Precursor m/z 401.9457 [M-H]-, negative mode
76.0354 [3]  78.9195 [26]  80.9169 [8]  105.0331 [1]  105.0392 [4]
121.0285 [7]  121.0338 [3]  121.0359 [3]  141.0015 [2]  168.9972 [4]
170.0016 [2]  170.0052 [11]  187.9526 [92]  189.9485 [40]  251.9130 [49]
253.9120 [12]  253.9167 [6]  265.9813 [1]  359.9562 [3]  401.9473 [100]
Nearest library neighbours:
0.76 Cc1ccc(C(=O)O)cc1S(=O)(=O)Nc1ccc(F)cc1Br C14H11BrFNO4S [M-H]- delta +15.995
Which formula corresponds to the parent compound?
C14H11BrFNO5S
Interpreted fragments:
187.9526 C6H4BrFN-; 121.0285 C7H5O2-; 78.9195 Br-
Which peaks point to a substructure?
78.9195 = bromide
Q: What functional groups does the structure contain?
carboxylic acid, methoxy, aniline nitrogen, sulfonamide, benzene ring, aryl fluoride, aryl bromide
Putative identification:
3-[(2-bromo-4-fluorophenyl)sulfamoyl]-4-methoxybenzoic acid
What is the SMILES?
COc1ccc(C(=O)O)cc1S(=O)(=O)Nc1ccc(F)cc1Br
Which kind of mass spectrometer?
Bruker timsTOF Pro 2
Energy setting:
20/40/60 eV combined
CCS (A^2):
172.6
